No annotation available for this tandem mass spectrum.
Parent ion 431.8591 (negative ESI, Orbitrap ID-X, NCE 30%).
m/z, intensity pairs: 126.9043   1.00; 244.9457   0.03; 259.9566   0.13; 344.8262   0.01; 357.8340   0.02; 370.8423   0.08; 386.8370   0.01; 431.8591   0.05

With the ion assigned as [M-H]-, the free molecule has mass 431.8591 + 1.0073 = 432.8664.
Elemental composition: C9H9I2NO3, -1.9 ppm, RDBE 5.
Observed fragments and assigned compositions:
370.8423 C8H5I2O-, loss of CH3NO2
259.9566 C8H7INO-, loss of CHIO2
244.9457 C8H6IO-, loss of CH2INO2
126.9043 I-, loss of C9H8INO3; iodide
Classify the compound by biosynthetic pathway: Amino acids and Peptides; Small peptides
Our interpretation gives 3,5-Diiodo-L-tyrosine (C9H9I2NO3): NC(Cc1cc(I)c(O)c(I)c1)C(=O)O
